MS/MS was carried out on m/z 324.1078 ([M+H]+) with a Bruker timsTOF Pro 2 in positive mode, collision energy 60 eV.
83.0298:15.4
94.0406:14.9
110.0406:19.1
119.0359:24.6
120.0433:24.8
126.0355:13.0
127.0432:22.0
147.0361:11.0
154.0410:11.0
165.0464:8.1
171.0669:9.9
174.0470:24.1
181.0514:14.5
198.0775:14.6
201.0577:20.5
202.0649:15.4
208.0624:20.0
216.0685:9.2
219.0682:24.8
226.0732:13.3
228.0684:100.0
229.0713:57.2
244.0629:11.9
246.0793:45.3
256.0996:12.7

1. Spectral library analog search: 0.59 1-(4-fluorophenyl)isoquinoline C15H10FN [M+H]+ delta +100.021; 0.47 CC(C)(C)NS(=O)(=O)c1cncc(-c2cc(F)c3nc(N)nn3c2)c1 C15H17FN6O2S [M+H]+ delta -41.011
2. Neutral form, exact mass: 323.0994
3. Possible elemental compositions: C16H21NO2S2 (-2.6 ppm), C14H12F3N5O (+3.5 ppm), C10H17F4NO6 (+4.1 ppm), C11H22ClF3NO2P (-7.3 ppm), C11H21N3O4S2 (+9.8 ppm); 53 CHNOPSFCl formulas within 10 ppm
4. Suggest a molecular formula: C14H12F3N5O
5. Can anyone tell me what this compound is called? N-[4-(difluoromethoxy)-3-fluorophenyl]-9-ethyl-9H-purin-6-amine
6. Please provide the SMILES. CCn1cnc2c(Nc3ccc(OC(F)F)c(F)c3)ncnc21
